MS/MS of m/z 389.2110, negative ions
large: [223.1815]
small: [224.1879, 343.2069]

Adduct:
[M+HCOO]-
Composition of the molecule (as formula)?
C17H32N2O3S
Major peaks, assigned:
343.2069 C17H31N2O3S-, 223.1815 C13H23N2O-
Structural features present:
amide; sulfone; tertiary amine
Propose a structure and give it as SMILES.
CCN(CC(=O)NC(C)C1CC2CCC1C2)C(C)CS(C)(=O)=O
Instrument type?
Bruker timsTOF Pro 2
CE:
20 eV
Collision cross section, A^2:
192.9
